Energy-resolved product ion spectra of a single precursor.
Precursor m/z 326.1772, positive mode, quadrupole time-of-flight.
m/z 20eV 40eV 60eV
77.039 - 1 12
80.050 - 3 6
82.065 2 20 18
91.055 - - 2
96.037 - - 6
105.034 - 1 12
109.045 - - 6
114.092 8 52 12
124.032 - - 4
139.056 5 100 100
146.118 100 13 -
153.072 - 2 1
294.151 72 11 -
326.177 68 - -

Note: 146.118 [C7H16NO2+] is the top peak at low CE, replaced by 139.056 [C8H8FO+] once the energy is high.
adduct: [M+H]+
formula: C17H24FNO4
smiles: COCC1CC(OC)CN1C(=O)CCc1ccc(OC)c(F)c1
